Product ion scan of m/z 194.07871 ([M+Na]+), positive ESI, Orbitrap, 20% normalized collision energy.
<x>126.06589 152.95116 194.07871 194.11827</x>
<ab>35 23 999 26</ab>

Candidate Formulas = C8H13NO3 (-0.3 ppm)
Formula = C8H13NO3
Rdbe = 3
Smiles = N1(C(C)CC(=O)O)CCCC1=O
